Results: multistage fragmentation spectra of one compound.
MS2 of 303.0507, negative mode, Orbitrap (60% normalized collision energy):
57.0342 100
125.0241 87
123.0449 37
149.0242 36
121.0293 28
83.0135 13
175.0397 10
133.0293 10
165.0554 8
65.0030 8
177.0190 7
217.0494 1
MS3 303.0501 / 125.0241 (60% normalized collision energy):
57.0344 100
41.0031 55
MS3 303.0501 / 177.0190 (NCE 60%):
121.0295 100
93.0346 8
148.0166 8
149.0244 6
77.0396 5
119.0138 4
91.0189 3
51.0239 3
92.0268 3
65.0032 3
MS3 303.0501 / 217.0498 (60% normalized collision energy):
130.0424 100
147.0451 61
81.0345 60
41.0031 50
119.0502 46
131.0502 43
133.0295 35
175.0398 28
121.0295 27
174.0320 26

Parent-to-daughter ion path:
C15H11O7-, minus C9H6O4 gives C6H5O3-
C15H11O7-, minus C6H6O3 gives C9H5O4-
C15H11O7-, minus C3H2O3 gives C12H9O4-
1. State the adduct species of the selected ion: [M-H]-
2. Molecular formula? C15H12O7
3. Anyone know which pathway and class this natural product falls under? Shikimates and Phenylpropanoids > Flavonoids > Dihydroflavonols
4. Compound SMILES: O=C1c2c(O)cc(O)cc2OC(c2c(O)cccc2O)C1O
5. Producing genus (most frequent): Scutellaria
